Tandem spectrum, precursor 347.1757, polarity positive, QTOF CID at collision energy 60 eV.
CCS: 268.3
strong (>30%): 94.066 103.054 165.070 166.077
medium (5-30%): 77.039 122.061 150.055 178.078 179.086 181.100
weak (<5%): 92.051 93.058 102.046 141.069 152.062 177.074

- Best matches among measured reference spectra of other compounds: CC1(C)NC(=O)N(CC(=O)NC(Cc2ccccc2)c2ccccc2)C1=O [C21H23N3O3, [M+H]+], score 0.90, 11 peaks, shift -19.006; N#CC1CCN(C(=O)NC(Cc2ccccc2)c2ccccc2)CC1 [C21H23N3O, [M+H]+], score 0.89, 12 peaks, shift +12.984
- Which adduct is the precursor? [M+H]+
- Which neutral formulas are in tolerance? C22H22N2O2 (+0.9 ppm), C17H25F3N2S (-1.8 ppm), C11H28ClFN6OS (-9.7 ppm); 55 CHNOPSFCl formulas within 10 ppm
- What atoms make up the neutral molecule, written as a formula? C22H22N2O2
- Assign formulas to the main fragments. 179.086 C14H11+; 178.078 C14H10+; 166.077 C13H10+; 165.070 C13H9+; 150.055 C8H8NO2+; 103.054 C8H7+; 94.066 C6H8N+; 77.039 C6H5+
- Key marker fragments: 77.039 = phenyl
- Functional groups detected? amide; benzene ring; pyridine
- Deduced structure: Cc1ccn(CC(=O)NC(C)(c2ccccc2)c2ccccc2)c(=O)c1
- Putative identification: N-(1,1-diphenylethyl)-2-(4-methyl-2-oxo-1,2-dihydropyridin-1-yl)acetamide
